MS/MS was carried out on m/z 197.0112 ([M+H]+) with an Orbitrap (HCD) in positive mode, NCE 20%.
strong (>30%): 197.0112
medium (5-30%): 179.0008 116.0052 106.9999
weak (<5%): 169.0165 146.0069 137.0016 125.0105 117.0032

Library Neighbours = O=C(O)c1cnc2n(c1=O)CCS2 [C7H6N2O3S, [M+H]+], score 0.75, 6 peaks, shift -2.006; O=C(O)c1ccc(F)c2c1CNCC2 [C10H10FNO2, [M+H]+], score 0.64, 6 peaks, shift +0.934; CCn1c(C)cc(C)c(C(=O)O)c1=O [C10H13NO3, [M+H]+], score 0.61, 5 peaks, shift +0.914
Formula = C8H5ClN2O2
Fragments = 179.0008 C8H4ClN2O+
Smiles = O=C(O)c1cc2c(Cl)cccn2n1
